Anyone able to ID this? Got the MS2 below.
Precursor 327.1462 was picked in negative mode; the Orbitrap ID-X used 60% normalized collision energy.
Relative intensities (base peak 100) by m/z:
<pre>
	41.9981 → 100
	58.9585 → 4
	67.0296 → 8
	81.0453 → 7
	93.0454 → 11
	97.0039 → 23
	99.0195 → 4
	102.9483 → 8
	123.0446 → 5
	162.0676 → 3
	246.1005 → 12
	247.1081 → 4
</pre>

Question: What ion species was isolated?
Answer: [M-H]-
Question: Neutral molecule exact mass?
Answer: 328.1535
Question: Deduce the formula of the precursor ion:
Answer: C17H19N4O3-
Question: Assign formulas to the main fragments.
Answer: 246.1005 C13H14N2O3-, 97.0039 C3HN2O2-, 93.0454 C5H5N2-, 67.0296 C3H3N2-, 41.9981 CNO-
Question: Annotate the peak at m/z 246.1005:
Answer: C13H14N2O3-
Question: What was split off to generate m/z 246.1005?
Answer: C4H5N2
Question: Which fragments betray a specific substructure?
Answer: 41.9981 = cyanate
Question: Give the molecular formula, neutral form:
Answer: C17H20N4O3
Question: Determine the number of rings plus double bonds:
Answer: 10
Question: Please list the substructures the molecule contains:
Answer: imide, methoxy, urea, benzene ring, imidazole
Question: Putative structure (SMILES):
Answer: COc1cccc(CCCN2C(=O)NC(Cc3cnc[nH]3)C2=O)c1
